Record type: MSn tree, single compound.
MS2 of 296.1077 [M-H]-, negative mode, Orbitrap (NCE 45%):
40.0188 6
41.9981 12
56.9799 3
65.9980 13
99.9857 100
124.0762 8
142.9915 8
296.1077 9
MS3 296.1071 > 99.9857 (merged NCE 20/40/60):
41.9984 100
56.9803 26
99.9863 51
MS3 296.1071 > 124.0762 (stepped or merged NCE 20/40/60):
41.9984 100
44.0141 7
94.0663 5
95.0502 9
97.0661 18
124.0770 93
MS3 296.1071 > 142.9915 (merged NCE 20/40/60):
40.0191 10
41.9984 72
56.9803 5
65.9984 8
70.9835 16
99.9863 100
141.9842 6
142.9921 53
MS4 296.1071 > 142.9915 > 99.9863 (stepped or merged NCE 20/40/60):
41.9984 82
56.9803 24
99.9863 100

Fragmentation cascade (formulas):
C13H18N3O3S- -(C10H16N2O2)-> C3H2NOS-
C13H18N3O3S- -(C6H8N2O2S)-> C7H10NO-
C13H18N3O3S- -(C9H15NO)-> C4H3N2O2S- -(CHNO)-> C3H2NOS-
FORMULA	C13H19N3O3S
SMILES	CCNC(=O)CC1CCCCN1C(=O)c1csc(=O)[nH]1
